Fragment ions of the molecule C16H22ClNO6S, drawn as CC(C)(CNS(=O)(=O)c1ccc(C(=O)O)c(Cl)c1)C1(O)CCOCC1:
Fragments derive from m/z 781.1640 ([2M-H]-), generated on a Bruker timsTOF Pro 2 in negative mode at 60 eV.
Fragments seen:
174.9612 2
189.9736 18
310.1116 33
346.0886 100
Collision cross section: 261.6
